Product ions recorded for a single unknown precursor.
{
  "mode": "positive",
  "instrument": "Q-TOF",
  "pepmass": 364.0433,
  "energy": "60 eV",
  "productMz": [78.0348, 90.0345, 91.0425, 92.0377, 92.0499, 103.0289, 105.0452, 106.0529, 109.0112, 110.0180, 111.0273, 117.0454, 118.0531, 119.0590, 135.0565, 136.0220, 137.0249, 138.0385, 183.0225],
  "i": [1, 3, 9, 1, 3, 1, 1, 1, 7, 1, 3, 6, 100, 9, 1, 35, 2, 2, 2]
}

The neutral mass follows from [M+H]+ as 364.0433 - 1.0073 = 363.0360 Da.
Mass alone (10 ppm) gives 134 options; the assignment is C15H13N3O4S2, error +3.5 ppm, RDBE 11.
Which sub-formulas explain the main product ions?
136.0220 C7H6NS+, loss of C8H8N2O4S
118.0531 C7H6N2+, loss of C8H8NO4S2
117.0454 C7H5N2+, loss of C8H9NO4S2
111.0273 C6H7S+, loss of C9H7N3O4S
109.0112 C6H5S+, loss of C9H9N3O4S
91.0425 C6H5N+, loss of C9H9N2O4S2
Substructures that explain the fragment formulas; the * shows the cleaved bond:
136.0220 *C1c2ccsc2CCN1*
118.0531 *c1cnc(C)c(C#N)c1
117.0454 *c1cnc(C)c(C#N)c1
111.0273 *CCc1sccc1*
The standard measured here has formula C15H13N3O4S2 and structure Cc1ncc(S(=O)(=O)N2CCc3sccc3C2C(=O)O)cc1C#N.
